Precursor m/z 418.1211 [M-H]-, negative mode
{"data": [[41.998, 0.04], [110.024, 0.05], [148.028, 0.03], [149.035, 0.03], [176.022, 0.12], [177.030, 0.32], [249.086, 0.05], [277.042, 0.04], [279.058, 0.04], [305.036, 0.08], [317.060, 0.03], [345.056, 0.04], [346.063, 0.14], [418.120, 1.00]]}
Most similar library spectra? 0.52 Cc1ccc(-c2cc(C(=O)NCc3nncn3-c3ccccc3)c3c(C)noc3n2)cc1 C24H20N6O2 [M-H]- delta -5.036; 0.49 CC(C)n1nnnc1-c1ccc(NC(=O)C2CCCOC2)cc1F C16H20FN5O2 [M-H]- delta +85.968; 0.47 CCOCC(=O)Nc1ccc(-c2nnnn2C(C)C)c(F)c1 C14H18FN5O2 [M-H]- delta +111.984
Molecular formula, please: C20H19F2N3O5
Substructure-indicative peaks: 41.998 = cyanate
Superclass/class: Pyridines and derivatives / Pyridinecarboxylic acids and derivatives
Structural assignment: O=c1c(C(=O)NCc2ccc(F)cc2F)cn2c(c1O)C(=O)N1C(C)CCOC1C2
Q: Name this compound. Dolutegravir
Instrument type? Orbitrap ID-X
Energy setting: merged NCE 20/45/60
